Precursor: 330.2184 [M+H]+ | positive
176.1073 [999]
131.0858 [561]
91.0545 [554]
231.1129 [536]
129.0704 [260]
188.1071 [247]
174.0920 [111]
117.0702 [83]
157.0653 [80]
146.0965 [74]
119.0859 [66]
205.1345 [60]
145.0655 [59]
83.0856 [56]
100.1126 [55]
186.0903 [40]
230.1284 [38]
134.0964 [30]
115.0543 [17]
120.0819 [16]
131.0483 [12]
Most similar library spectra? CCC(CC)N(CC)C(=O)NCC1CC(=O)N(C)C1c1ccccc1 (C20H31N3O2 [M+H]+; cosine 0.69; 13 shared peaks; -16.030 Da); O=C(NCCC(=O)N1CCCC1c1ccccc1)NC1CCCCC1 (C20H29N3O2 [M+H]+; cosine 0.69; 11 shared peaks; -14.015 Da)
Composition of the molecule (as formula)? C19H27N3O2
What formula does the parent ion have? C19H28N3O2+
Q: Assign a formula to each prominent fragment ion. 231.1129 C13H15N2O2+; 188.1071 C12H14NO+; 176.1073 C11H14NO+; 174.0920 C11H12NO+; 131.0858 C10H11+; 129.0704 C10H9+; 117.0702 C9H9+; 91.0545 C7H7+
Canonical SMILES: C=CCC(CC)NC(=O)NCC1CC(=O)N(C)C1c1ccccc1
MS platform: Bruker timsTOF Pro 2
CE: 40 eV
Collision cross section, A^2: 180.7
